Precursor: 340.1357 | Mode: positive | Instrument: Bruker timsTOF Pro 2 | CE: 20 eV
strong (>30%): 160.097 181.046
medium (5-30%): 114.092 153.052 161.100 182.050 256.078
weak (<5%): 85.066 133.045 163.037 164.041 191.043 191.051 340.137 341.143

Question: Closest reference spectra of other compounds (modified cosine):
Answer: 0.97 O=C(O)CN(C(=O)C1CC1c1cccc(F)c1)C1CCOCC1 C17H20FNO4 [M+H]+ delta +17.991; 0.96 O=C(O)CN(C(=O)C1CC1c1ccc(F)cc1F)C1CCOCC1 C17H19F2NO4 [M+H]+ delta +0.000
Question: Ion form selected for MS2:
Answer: [M+H]+
Question: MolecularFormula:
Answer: C17H19F2NO4
Question: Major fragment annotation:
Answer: 256.078 C12H12F2NO3+, 181.046 C10H7F2O+, 160.097 C7H14NO3+, 153.052 C9H7F2+, 114.092 C6H12NO+
Question: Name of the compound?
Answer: 2-{1-[2-(3,4-difluorophenyl)cyclopropyl]-N-(oxan-4-yl)formamido}acetic acid
Question: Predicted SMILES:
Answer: O=C(O)CN(C(=O)C1CC1c1ccc(F)c(F)c1)C1CCOCC1
